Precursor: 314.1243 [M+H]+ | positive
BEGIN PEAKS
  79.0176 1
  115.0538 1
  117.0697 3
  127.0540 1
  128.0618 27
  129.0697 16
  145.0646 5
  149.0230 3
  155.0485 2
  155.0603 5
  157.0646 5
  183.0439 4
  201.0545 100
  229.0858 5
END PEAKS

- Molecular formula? C15H15N5O3
- Major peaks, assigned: 229.0858 C14H13O3+, 201.0545 C12H9O3+, 183.0439 C12H7O2+, 157.0646 C11H9O+, 145.0646 C10H9O+, 129.0697 C10H9+, 128.0618 C10H8+
- Which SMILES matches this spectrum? CCOC(=O)c1ccc(-c2ccc(CNc3nn[nH]n3)o2)cc1
- Instrument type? Orbitrap ID-X
- Which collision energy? NCE 60
